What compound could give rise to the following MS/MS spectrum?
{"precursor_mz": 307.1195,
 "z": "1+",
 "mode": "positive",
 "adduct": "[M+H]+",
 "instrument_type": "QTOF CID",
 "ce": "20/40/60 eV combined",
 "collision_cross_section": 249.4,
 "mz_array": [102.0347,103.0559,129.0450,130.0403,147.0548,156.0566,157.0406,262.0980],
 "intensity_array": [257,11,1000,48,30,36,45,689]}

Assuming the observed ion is [M+H]+, M is 307.1195 - 1.0073 = 306.1122 Da.
Within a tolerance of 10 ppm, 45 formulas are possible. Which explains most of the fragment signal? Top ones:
C17H14N4O2 +1.8 ppm, 100%
C14H15FN4O3 -1.9 ppm, 100%
C15H19N2O3P -3.6 ppm, 100%
C16H19ClN2O2 -4.2 ppm, 100%
C10H11FN10O +6.8 ppm, 100%
Tie-break: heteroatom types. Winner C17H14N4O2 (+1.8 ppm, RDBE 13); runner-up C14H15FN4O3 needs more element kinds.
Fragment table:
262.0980 C16H12N3O+, loss of formamide (or NH3 + CO) (CH3NO)
157.0406 C9H5N2O+, loss of C8H10N2O
156.0566 C9H6N3+, loss of C8H9NO2
129.0450 C8H5N2+, loss of C9H10N2O2
102.0347 C7H4N+, loss of C10H11N3O2
Cleavage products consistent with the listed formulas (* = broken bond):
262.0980 *C(NC(=O)c1cnc2ccccc2n1)c1ccccc1
157.0406 *C(=O)c1cnc2ccccc2n1
129.0450 *c1cnc2ccccc2n1
102.0347 *NC(*)c1ccccc1
Assigned: 2-phenyl-2-[(quinoxalin-2-yl)formamido]acetamide / C17H14N4O2 / NC(=O)C(NC(=O)c1cnc2ccccc2n1)c1ccccc1
